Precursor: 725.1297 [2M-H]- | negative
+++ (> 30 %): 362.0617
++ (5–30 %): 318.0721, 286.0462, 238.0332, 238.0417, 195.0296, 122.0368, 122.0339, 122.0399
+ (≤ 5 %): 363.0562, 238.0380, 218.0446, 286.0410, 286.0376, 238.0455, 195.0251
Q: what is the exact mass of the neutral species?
363.0689
Formula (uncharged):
C16H14FN3O4S
Precursor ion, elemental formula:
C32H27F2N6O8S2-
Fragment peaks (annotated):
362.0617 C16H13FN3O4S-; 318.0721 C15H13FN3O2S-
Structure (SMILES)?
c1cc(NC(=O)c2sc3cccc(F)c3c2COC)nn1CC(=O)O
Identified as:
2-{3-[4-fluoro-3-(methoxymethyl)-1-benzothiophene-2-amido]-1H-pyrazol-1-yl}acetic acid
Which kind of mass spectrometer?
Bruker timsTOF Pro 2
Collision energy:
40 eV
CCS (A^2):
245.1
